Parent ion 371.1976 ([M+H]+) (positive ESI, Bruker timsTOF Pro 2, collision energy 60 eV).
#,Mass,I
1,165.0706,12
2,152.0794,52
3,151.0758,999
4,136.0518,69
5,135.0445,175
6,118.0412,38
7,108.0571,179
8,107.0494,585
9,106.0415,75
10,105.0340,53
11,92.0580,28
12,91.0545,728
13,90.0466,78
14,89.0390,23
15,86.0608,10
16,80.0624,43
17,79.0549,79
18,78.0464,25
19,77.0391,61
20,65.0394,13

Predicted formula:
C21H26N2O4
Which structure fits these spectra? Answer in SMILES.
COc1ccc(CNC(=O)C2(O)CCN(Cc3ccccc3)C2)cc1OC
